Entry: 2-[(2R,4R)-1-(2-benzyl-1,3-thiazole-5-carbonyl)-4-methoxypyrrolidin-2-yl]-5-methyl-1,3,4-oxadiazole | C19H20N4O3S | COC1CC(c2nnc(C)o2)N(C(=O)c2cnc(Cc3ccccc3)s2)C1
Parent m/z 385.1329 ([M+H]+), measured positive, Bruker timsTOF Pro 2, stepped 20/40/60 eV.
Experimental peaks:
91.0548 309 C7H7+
174.0378 462 C10H8NS+
202.0330 999 C11H8NOS+
301.1011 172 C16H17N2O2S+
385.1335 319 C19H21N4O3S+
